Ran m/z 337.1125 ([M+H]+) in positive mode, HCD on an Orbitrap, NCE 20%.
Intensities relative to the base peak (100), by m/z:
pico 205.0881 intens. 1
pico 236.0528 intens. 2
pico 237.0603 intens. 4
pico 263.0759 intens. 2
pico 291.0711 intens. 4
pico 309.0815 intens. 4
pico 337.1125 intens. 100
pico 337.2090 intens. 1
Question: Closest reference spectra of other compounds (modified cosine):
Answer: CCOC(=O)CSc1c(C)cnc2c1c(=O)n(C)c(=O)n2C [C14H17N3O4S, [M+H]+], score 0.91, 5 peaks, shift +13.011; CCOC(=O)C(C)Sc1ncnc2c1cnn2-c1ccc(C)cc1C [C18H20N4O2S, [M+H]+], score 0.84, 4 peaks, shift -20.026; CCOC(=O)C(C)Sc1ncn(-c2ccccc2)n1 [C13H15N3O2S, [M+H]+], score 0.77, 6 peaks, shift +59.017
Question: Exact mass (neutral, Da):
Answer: 336.1056
Question: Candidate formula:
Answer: C15H17FN4O2S
Question: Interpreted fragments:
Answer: 309.0815 C13H14FN4O2S+, 291.0711 C13H12FN4OS+, 237.0603 C10H10FN4S+
Question: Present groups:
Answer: ester, aniline nitrogen, thioether, benzene ring, aryl fluoride
Question: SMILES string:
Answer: CCOC(=O)C(C)Sc1nnc2n1CCN2c1ccc(F)cc1
